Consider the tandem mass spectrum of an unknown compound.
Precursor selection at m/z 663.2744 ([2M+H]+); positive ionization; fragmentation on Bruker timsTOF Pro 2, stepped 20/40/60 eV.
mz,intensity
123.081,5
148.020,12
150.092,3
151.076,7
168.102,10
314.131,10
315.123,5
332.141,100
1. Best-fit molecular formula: C17H18FN3O3
2. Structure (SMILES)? N#Cc1cc(C(=O)NC2CCC(=O)NC2C2CCCO2)ccc1F
